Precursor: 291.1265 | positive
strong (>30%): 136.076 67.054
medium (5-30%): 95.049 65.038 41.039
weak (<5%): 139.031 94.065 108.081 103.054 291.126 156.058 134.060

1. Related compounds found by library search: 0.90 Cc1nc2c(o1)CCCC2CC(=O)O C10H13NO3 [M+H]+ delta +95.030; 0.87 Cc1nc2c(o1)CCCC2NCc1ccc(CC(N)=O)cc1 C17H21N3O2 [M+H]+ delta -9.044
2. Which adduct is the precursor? [M+H]+
3. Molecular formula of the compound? C16H19ClN2O
4. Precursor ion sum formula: C16H20ClN2O+
5. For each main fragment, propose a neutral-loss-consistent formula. 136.076 C8H10NO+, 95.049 C6H7O+, 67.054 C5H7+
6. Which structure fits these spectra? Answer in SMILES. Cc1nc2c(o1)CCCC2NC(C)c1ccccc1Cl
7. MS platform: Orbitrap ID-X, MSn scans merged into one pseudo-MS2
8. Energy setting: merged NCE 15/20/40/60
